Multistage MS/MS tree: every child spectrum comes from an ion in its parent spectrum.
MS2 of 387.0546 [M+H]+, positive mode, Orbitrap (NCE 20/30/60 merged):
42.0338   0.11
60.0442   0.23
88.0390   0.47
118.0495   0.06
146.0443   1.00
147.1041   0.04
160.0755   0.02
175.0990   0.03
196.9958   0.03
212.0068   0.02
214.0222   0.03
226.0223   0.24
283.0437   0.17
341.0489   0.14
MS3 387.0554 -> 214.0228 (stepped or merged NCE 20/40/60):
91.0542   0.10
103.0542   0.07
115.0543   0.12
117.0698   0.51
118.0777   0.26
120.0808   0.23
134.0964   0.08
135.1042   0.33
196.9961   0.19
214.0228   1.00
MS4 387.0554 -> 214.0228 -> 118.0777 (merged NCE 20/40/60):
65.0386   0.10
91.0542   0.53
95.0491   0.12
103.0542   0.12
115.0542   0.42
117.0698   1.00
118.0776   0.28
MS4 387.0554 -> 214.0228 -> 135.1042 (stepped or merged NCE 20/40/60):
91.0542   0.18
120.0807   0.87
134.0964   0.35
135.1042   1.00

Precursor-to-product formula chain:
C15H20BrN2O5+ -(C6H7NO5)-> C9H13BrN+ -(BrH3N)-> C9H10+
C15H20BrN2O5+ -(C6H7NO5)-> C9H13BrN+ -(Br)-> C9H13N+
Formula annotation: C15H19BrN2O5. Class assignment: Carboxylic acids and derivatives / Amino acids, peptides, and analogues. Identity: Mebrofenin. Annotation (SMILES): Cc1cc(C)c(NC(=O)CN(CC(=O)O)CC(=O)O)c(C)c1Br.
